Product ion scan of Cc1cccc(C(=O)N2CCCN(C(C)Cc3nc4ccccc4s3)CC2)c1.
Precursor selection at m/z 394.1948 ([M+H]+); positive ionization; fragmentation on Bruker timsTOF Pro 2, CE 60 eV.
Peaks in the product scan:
91.0547 46
119.0495 100
188.1076 26
CCS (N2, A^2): 192.4
